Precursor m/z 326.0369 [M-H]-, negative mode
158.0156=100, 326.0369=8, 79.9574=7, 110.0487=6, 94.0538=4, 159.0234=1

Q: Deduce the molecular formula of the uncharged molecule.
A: C13H14ClN3O3S
Q: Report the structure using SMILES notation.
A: Cc1n[nH]c(C)c1S(=O)(=O)N1CCOc2ccc(Cl)cc21
Q: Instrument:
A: Orbitrap ID-X
Q: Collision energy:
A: NCE 30%
